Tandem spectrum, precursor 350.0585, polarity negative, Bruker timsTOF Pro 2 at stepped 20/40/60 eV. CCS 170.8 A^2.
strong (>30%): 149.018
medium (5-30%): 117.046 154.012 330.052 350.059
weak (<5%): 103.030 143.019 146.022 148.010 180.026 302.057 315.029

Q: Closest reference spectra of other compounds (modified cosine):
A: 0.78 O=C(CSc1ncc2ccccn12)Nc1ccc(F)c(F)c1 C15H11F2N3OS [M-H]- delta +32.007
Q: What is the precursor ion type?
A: [M-H]-
Q: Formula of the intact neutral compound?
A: C16H12F3N3OS
Q: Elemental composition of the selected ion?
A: C16H11F3N3OS-
Q: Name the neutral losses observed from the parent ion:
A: FH (hydrogen fluoride) to 330.052
Q: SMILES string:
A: CC(Sc1ncc2ccccn12)C(=O)Nc1ccc(F)c(F)c1F
